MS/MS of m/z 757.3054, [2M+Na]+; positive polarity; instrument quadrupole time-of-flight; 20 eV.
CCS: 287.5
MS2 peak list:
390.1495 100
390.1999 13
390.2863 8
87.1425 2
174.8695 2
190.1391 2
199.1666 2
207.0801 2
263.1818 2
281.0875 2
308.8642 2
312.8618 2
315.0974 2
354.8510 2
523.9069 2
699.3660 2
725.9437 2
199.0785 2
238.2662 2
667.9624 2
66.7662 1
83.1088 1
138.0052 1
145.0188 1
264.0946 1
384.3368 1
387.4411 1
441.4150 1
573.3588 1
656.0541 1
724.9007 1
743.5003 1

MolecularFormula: C22H22FNO3. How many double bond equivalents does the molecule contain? 12. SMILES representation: O=C(C1CC1c1ccc(F)cc1)N1CCC(C(=O)O)(c2ccccc2)CC1.
